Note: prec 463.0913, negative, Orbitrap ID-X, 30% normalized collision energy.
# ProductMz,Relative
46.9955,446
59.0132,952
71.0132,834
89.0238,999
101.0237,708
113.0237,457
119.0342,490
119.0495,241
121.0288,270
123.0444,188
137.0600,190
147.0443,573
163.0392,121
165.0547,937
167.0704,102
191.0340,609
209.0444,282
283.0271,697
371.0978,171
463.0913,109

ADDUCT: [M-H]-
FORMULA: C18H24O12S
SMILES: CSC(=O)OCC1=CC(O)C2C(C(=O)O)=COC(OC3OC(CO)C(O)C(O)C3O)C12
NAME: paederosidic acid
